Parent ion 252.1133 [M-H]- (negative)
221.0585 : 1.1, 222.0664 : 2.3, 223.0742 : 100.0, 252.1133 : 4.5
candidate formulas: C7H19N5O3S (-1.1 ppm), C10H15F4N3 (+1.4 ppm), C8H12FN9 (+2.4 ppm), C15H15N3O (-3.7 ppm), C9H20ClN3O3 (+5.0 ppm); 6 CHNOPSFCl formulas within 5 ppm
formula: C15H15N3O
precursor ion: C15H14N3O-
fragments: 223.0742 C13H9N3O-
class: Benzoquinolines
smiles: CCOc1ccc2nc3cc(N)ccc3c(N)c2c1
name: Ethacridine
instrument: Orbitrap ID-X, MSn scans merged into one pseudo-MS2
collision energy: stepped or merged NCE 20/30/40/60
